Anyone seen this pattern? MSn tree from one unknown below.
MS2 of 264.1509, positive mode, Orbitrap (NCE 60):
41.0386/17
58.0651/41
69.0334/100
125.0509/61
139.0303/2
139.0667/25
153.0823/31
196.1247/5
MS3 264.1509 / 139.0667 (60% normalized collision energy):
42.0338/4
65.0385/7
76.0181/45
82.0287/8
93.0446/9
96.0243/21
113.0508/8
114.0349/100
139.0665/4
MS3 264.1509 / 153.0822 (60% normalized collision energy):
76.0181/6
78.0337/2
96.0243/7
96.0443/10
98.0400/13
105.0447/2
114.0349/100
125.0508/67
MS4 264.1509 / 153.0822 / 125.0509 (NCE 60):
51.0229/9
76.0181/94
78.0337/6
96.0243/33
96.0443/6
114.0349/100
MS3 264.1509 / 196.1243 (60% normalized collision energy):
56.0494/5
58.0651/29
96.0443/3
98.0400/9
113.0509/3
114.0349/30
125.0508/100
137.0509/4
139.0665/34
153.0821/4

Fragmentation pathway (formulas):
C14H19FN3O+, minus C7H11NO gives C7H8FN2+
C14H19FN3O+, minus C6H9NO gives C8H10FN2+, minus C2H4 gives C6H6FN2+
C14H19FN3O+, minus C4H4O gives C10H15FN3+
- Which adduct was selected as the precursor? [M+H]+
- Give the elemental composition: C14H18FN3O
- Candidate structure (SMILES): O=C(C1CC1)N1CCCN(c2cccc(F)n2)CC1
